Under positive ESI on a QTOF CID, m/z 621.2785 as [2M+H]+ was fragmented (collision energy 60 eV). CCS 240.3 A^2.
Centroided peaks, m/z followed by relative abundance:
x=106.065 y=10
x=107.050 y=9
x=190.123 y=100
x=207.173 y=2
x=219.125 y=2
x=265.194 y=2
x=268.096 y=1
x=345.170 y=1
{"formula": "C15H22N2O3S", "smiles": "C=CCNS(=O)(=O)Cc1ccc(NC(=O)C(C)(C)C)cc1"}
